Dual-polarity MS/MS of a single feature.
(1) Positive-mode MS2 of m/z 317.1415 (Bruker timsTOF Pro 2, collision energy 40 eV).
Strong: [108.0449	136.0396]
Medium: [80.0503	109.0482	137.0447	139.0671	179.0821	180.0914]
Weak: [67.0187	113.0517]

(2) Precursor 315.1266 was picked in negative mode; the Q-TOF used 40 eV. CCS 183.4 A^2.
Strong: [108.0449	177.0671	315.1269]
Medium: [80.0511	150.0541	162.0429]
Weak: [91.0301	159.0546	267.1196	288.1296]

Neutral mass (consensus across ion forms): 316.1342 from 317.1415 as [M+H]+; 316.1339 from 315.1266 as [M-H]-
MolecularFormula: C16H17FN4O2. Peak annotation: from the [M+H]+ precursor, 179.0821 C9H11N2O2+; 139.0671 C7H8FN2+; 136.0396 C7H6NO2+; 113.0517 C5H6FN2+; 108.0449 C6H6NO+. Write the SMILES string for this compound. Cc1cc(C(=O)N2CCN(c3ncccc3F)CC2)cc(O)n1.
